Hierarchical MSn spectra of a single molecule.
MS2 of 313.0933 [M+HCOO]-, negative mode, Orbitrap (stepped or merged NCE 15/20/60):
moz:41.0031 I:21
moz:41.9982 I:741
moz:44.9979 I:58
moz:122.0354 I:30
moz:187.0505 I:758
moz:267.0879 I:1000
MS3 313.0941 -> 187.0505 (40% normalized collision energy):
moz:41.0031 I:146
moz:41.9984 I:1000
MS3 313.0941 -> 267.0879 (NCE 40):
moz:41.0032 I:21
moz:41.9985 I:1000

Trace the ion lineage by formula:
C15H13N4O4- -(C5H6N2O2)-> C10H7N2O2-
C15H13N4O4- -(CH2O2)-> C14H11N4O2-
1. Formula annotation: C14H12N4O2
2. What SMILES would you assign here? O=C(NCc1cnc[nH]1)c1cc(-c2ccccc2)no1
